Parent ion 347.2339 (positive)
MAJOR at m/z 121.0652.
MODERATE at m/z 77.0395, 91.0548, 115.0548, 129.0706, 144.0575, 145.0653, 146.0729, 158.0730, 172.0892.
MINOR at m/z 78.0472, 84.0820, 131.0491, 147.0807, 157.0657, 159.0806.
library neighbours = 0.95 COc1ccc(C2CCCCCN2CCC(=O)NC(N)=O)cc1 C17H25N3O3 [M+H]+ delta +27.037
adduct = [M+H]+
neutral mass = 346.2256
candidate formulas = C20H30N2O3 (+2.8 ppm), C10H28F2N8O3 (+4.0 ppm), C20H30F4 (-5.0 ppm), C13H27FN8O2 (+7.3 ppm), C20H33ClF2 (+7.9 ppm); 20 CHNOPSFCl formulas within 10 ppm
formula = C20H30N2O3
fragments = 158.0730 C11H10O+, 146.0729 C10H10O+, 145.0653 C10H9O+, 144.0575 C10H8O+, 121.0652 C8H9O+, 115.0548 C9H7+, 91.0548 C7H7+, 77.0395 C6H5+
diagnostic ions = 91.0548 = benzyl/tropylium; 77.0395 = phenyl
smiles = COc1ccc(C2CCCCCN2CC(=O)NC2CCOCC2)cc1
instrument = Bruker timsTOF Pro 2
collision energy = 60 eV
ccs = 188.8
